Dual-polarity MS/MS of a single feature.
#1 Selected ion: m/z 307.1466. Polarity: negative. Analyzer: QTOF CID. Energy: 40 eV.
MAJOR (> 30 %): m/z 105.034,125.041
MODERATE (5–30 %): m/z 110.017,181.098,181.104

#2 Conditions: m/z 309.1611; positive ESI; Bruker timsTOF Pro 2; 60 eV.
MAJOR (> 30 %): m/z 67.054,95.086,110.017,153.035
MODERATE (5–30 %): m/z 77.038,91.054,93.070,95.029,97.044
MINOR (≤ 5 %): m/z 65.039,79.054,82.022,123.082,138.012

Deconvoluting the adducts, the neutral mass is 308.1539 from 307.1466 as [M-H]-; 308.1538 from 309.1611 as [M+H]+.
1. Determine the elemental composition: C16H21FN2O3
2. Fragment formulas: from the [M-H]- precursor, 181.098 C9H13N2O2-; 125.041 C7H6FO-; 105.034 C7H5O-
3. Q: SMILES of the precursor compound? COc1ccc(C(=O)NC2CCCCCC2C(N)=O)c(F)c1
4. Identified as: 2-(2-fluoro-4-methoxybenzamido)cycloheptane-1-carboxamide
